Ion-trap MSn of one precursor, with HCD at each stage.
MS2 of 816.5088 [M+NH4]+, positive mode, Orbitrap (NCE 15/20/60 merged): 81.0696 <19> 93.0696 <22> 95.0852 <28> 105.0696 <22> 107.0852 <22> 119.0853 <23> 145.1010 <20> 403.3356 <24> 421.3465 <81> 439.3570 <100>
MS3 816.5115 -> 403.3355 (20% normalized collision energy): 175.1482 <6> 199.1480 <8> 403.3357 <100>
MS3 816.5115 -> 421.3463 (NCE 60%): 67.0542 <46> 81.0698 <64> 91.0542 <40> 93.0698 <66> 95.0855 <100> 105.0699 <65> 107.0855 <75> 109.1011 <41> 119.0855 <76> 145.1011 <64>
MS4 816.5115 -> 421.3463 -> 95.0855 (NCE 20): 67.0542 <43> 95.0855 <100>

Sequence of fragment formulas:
C42H74NO14+ -(C12H31NO14)-> C30H43+
C42H74NO14+ -(C12H29NO13)-> C30H45O+ -(C23H34O)-> C7H11+
{"formula": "C42H70O14", "class": "Steroids and steroid derivatives / Steroidal glycosides", "smiles": "CC(=CCCC(CO)C1CCC2(C)C3CCC4C(C)(C)C(OC5OC(CO)C(O)C(O)C5O)CC(O)C45CC35CCC12C)COC1OC(CO)C(O)C(O)C1O"}
